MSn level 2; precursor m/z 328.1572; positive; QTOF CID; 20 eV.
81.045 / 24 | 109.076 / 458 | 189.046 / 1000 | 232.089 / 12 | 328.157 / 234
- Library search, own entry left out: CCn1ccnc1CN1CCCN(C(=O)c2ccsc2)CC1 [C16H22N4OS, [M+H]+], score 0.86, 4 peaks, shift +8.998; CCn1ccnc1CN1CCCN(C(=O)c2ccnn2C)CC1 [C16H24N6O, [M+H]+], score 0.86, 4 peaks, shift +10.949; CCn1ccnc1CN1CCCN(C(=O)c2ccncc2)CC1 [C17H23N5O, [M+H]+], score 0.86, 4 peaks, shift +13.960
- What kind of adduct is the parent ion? [M+H]+
- Calc. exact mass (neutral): 327.1495
- Formula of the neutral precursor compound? C17H18FN5O
- SMILES: N(C)(Cc1cnn(CC)c1)C(=O)c1c[nH]nc1-c1ccccc1F
- State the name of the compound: N-[(1-ethyl-1H-pyrazol-4-yl)methyl]-3-(2-fluorophenyl)-N-methyl-1H-pyrazole-4-carboxamide
